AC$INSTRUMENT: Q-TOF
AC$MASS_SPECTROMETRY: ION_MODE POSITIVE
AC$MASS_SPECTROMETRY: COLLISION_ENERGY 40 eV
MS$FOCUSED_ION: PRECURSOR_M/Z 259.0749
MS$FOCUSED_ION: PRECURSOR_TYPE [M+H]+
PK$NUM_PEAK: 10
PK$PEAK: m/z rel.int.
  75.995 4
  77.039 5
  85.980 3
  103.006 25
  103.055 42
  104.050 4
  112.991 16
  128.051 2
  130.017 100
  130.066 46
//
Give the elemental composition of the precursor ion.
C13H12ClN4+
What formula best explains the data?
C13H11ClN4
Unsaturation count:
10
List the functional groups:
aniline nitrogen; nitrile; benzene ring; pyrimidine; aryl chloride
Which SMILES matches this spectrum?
CC(Nc1ncc(Cl)cn1)c1ccc(C#N)cc1
What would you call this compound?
4-{1-[(5-chloropyrimidin-2-yl)amino]ethyl}benzonitrile
